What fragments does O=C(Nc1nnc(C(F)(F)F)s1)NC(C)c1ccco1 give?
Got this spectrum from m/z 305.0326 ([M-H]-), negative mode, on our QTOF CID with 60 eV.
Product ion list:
1) 68.9958  0.095 CF3-
2) 72.9867  0.256
3) 109.0017  0.331
4) 112.9678  1.000
5) 126.9710  0.072
6) 167.9844  0.165 C3HF3N3S-
Collision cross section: 163.8
